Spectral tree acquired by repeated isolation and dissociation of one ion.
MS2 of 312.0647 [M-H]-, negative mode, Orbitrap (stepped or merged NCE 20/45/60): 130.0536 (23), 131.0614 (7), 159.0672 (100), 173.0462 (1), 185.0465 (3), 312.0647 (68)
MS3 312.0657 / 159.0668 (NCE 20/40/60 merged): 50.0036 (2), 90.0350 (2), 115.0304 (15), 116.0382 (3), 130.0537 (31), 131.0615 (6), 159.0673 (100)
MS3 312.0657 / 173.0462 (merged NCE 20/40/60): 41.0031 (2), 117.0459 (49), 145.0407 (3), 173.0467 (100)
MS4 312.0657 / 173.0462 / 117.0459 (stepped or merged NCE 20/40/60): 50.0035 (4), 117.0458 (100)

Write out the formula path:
C15H11ClN5O-, minus C7H4ClNO gives C8H7N4-
{"formula": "C15H12ClN5O", "smiles": "c1cccc(-c2n[nH]c(CC(=O)Nc3ccc(Cl)cc3)n2)n1"}
